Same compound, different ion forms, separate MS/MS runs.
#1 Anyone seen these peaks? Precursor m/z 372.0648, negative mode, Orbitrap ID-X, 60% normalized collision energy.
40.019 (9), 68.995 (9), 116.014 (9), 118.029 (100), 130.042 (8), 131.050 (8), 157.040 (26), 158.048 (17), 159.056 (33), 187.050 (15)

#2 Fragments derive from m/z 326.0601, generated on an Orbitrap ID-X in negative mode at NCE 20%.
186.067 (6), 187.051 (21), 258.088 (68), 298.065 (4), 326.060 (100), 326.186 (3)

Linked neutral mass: 327.0666 from 372.0648 as [M+HCOO]-, 327.0674 from 326.0601 as [M-H]-
formula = C16H13N3O3S
fragments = from the [M+HCOO]- precursor, 187.050 C10H7N2O2-; 159.056 C9H7N2O-; 157.040 C9H5N2O-; 40.019 C2H2N-
smiles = O=C(NCc1ccsc1)c1cc(-c2ccc3c(c2)OCO3)n[nH]1
